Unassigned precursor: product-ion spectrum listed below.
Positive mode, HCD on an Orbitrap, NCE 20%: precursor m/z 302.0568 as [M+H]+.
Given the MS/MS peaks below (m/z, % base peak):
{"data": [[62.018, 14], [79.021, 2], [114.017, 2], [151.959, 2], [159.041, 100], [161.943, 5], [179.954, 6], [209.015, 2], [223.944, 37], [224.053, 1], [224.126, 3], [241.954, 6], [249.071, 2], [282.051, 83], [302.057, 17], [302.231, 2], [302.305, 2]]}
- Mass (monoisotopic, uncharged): 301.0497
- Write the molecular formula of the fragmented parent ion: C12H11F3N3OS+
- Interpreted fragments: 282.051 C12H10F2N3OS+, 159.041 C8H6F3+
- How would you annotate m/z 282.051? C12H10F2N3OS+
- Name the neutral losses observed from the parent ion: FH (hydrogen fluoride) to 282.051
- What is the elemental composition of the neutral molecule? C12H10F3N3OS
- Sum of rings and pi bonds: 8
- Functional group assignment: thioether, benzene ring, trifluoromethyl
- Can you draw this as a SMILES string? Cc1n[nH]c(SCc2cccc(C(F)(F)F)c2)nc1=O
